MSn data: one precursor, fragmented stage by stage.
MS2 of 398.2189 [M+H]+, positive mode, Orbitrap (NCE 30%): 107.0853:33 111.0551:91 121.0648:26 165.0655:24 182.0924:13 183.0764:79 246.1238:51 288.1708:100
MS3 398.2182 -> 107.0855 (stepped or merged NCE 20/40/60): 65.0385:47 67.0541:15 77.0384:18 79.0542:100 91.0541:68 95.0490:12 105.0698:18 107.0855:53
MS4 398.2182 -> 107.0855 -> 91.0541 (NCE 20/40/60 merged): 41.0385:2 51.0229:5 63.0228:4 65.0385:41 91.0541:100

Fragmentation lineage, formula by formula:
C21H28N5O3+ -(C13H17N5O3)-> C8H11+ -(CH4)-> C7H7+
{"formula": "C21H27N5O3", "smiles": "Cc1cnc(OCC23CCCC2CN(C(=O)c2ccc(=O)n(C(C)C)n2)C3)nc1"}
